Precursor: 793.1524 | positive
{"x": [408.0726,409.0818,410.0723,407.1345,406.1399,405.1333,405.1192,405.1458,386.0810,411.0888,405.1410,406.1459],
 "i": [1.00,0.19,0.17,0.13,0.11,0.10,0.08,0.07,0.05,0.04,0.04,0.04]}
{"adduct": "[2M+Na]+", "neutral_mass": "385.0818", "formula": "C17H20FNO4S2", "instrument": "Bruker timsTOF Pro 2", "collision_energy": "20 eV", "ccs": "283.3"}
